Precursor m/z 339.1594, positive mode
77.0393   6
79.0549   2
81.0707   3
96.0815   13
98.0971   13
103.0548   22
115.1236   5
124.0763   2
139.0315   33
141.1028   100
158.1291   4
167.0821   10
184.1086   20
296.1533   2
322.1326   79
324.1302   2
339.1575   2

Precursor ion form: [M+H]+
What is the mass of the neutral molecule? 338.1510
Candidate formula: C16H23ClN4O2
Calc. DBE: 7
Proposed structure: CC(NC(=O)N1CCCC(CNC(N)=O)C1)c1cccc(Cl)c1
Which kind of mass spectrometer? Bruker timsTOF Pro 2
Collision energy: stepped 20/40/60 eV
CCS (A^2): 183.4
